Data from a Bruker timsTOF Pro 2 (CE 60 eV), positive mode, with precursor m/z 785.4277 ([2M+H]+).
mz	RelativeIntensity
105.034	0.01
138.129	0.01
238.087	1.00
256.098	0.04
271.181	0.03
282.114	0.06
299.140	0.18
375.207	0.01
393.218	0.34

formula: C24H28N2O3
smiles: Cc1ccc(C(=O)N2CCOC3(CCCCC3)C2)cc1NC(=O)c1ccccc1
